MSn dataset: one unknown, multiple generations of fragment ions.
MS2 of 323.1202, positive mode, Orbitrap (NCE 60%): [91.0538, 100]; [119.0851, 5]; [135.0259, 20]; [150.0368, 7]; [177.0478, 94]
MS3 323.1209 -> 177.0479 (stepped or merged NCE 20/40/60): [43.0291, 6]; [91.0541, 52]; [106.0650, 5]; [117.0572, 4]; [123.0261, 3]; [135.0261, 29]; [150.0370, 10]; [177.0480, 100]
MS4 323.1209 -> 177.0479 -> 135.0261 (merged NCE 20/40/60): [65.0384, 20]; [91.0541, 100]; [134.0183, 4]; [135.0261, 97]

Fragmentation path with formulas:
C19H19N2OS+ -(C10H10O)-> C9H9N2S+ -(CH2N2)-> C8H7S+
Adduct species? [M+H]+. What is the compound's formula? C19H18N2OS. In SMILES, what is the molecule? N(C(=O)C(CC)c1ccccc1)c1nc(-c2ccccc2)cs1.
